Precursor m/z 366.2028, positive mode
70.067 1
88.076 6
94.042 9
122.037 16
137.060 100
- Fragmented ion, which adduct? [M+H]+
- Uncharged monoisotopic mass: 365.1951
- Formula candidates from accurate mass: C11H27N9O3S (-0.6 ppm), C18H27N3O5 (+1.2 ppm), C16H32FN3OS2 (-4.3 ppm), C20H29FNO2P (+9.7 ppm); 44 CHNOPSFCl formulas within 10 ppm
- Give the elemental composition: C18H27N3O5
- Write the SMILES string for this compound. COc1cc(CNC(=O)N2CCC(C)OC(C)C2)ccc1OCC(N)=O
- Compound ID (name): rac-(2R,7S)-N-{[4-(carbamoylmethoxy)-3-methoxyphenyl]methyl}-2,7-dimethyl-1,4-oxazepane-4-carboxamide
- Instrument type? Bruker timsTOF Pro 2
- Which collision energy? 60 eV
- CCS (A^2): 189.5
